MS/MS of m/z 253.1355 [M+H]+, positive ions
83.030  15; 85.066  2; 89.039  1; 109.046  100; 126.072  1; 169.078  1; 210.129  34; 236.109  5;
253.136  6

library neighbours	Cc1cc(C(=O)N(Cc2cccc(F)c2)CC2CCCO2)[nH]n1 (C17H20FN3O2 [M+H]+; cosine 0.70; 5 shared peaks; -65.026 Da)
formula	C13H17FN2O2
fragments	236.109 C13H15FNO2+; 210.129 C12H17FNO+; 109.046 C7H6F+
neutral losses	H3N (ammonia) to 236.109, CHNO (isocyanic acid) to 210.129
smiles	NC(=O)N(Cc1cccc(F)c1)CC1CCCO1
name	1-[(3-fluorophenyl)methyl]-1-[(oxolan-2-yl)methyl]urea
instrument	Bruker timsTOF Pro 2
collision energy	stepped 20/40/60 eV
ccs	155.7
